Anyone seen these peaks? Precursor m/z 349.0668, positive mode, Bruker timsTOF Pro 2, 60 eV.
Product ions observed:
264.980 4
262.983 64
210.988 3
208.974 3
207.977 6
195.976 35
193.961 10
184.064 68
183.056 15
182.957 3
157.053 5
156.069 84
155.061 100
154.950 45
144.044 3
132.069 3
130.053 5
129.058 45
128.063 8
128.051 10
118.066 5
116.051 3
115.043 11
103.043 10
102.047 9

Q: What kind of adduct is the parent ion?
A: [M+H]+
Q: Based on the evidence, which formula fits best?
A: C15H17BrN4O
Q: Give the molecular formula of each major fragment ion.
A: 262.983 C11H8BrN2O+; 184.064 C11H8N2O+; 183.056 C11H7N2O+; 157.053 C8H5N4+; 156.069 C10H8N2+; 155.061 C10H7N2+; 154.950 C6H4Br+
Q: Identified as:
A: 1-[1-(3-bromophenyl)-5-methyl-1H-pyrazole-4-carbonyl]piperazine
Q: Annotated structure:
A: Cc1c(C(=O)N2CCNCC2)cnn1-c1cccc(Br)c1
